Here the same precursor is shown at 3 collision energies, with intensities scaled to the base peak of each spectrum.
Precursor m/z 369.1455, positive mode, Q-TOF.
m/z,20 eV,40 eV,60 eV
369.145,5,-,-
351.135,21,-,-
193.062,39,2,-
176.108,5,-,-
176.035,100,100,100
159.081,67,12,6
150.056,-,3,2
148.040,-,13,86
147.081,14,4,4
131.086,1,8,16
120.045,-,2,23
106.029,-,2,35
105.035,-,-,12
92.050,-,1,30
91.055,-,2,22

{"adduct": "[M+H]+", "fragments": "351.135 C20H19N2O4+; 193.062 C9H9N2O3+; 176.035 C9H6NO3+; 159.081 C11H11O+; 148.040 C8H6NO2+; 147.081 C10H11O+; 131.086 C10H11+; 120.045 C7H6NO+", "formula": "C20H20N2O5", "smiles": "Cc1cccc(CC(CNC(=O)c2ccc3c(c2)OCC(=O)N3)C(=O)O)c1", "name": "2-[(3-methylphenyl)methyl]-3-[(3-oxo-3,4-dihydro-2H-1,4-benzoxazin-7-yl)formamido]propanoic acid"}
